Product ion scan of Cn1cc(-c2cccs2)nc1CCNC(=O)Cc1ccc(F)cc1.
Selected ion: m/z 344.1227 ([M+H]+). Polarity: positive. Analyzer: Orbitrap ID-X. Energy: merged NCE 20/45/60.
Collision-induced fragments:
strong [>30%]: m/z 191.064 [C10H11N2S+]	344.122 [C18H19FN3OS+]
medium [5-30%]: m/z 97.010	138.037	179.064 [C9H11N2S+]	208.090 [C10H14N3S+]
weak [<5%]: m/z 94.065 [C6H8N+]	109.045 [C7H6F+]	192.071 [C10H12N2S+]	326.112 [C18H17FN3S+]
